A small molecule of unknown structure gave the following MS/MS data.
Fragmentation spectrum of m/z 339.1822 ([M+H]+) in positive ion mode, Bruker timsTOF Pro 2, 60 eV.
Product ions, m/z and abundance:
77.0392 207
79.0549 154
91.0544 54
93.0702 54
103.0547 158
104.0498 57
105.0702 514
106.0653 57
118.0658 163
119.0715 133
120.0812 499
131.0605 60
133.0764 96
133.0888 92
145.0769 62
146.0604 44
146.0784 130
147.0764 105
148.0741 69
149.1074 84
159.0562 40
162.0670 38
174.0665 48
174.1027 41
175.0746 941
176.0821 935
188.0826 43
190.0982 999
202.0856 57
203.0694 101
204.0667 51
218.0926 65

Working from [M+H]+: M = 339.1822 - 1.0073 = 338.1749 Da.
10 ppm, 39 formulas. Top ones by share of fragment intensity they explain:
C16H23FN4O3 -1.5 ppm, 96%
C19H22N4O2 +1.9 ppm, 93%
C17H27N2O3P -3.0 ppm, 94%
C12H19FN10O +6.5 ppm, 95%
Although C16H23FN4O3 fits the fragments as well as C19H22N4O2 does, the formula is C19H22N4O2 (+1.9 ppm, RDBE 11).
Working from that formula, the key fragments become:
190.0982 C10H12N3O+, loss of C9H11NO
176.0821 C9H10N3O+, loss of C10H13NO
120.0812 C8H10N+, loss of C11H13N3O2
119.0715 C8H9N+, loss of C11H14N3O2
118.0658 C8H8N+, loss of C11H15N3O2
105.0702 C8H9+, loss of C11H14N4O2
103.0547 C8H7+, loss of C11H16N4O2
79.0549 C6H7+, loss of C13H16N4O2
77.0392 C6H5+, loss of C13H18N4O2; phenyl
Portions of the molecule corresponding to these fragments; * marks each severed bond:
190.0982 *Cc1c(C)nc2c(c1C)c(=O)[nH]n2C
176.0821 *c1c(C)nc2c(c1C)c(=O)[nH]n2C
120.0812 *NC(C)c1ccccc1
119.0715 *NC(C)c1ccccc1
Hence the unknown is Cc1nc2c(c(C)c1CC(=O)NC(C)c1ccccc1)c(=O)[nH]n2C, corresponding to C19H22N4O2.
Without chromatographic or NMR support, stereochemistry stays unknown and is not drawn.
